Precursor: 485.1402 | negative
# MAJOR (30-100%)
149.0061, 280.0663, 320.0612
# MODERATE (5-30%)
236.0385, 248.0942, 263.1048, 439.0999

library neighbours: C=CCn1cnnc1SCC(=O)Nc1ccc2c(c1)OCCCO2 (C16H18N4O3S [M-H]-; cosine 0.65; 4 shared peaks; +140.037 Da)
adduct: [M-H]-
formula: C25H22N6O3S
fragments: 439.0999 C23H15N6O2S-, 320.0612 C16H10N5OS-, 280.0663 C14H10N5S-, 248.0942 C14H10N5-, 236.0385 C11H10NO3S-, 149.0061 C8H5OS-
smiles: c1(C(=O)OCC)ccccc1NC(=O)CSc1nnc2c3cc(-c4ccc(C)cc4)nn3ccn12
instrument: Orbitrap ID-X
collision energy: NCE 30
